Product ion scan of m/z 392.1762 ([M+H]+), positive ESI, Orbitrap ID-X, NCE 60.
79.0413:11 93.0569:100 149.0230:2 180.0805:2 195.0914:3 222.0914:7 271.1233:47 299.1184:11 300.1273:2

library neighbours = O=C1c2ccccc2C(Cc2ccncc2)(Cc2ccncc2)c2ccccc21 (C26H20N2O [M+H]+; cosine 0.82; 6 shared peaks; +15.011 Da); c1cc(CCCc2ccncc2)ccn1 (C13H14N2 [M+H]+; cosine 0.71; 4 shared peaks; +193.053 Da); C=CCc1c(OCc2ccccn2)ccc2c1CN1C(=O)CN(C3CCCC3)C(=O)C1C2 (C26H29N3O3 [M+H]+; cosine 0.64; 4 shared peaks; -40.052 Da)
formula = C26H21N3O
precursor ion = C26H22N3O+
fragments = 299.1184 C20H15N2O+; 271.1233 C19H15N2+; 222.0914 C15H12NO+; 93.0569 C6H7N+; 79.0413 C5H5N+
class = Organoheterocyclic compounds > Indoles and derivatives
smiles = O=C1N(c2ccccc2)c2ccccc2C1(Cc1ccncc1)Cc1ccncc1
name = Linopirdine
